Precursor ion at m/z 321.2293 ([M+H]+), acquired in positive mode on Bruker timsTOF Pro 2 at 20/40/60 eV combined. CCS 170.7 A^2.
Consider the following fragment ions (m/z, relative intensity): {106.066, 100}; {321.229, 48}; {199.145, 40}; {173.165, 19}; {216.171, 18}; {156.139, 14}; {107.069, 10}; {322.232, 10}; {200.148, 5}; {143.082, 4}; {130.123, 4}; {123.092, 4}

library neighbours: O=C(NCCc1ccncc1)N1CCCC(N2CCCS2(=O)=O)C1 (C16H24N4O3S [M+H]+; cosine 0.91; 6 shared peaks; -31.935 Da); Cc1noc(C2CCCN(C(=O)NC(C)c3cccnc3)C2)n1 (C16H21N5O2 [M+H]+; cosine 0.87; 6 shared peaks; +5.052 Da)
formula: C17H28N4O2
rdbe: 6
smiles: n1ccc(CCNC(=O)NCC2CN(CC(C)C)CCO2)cc1
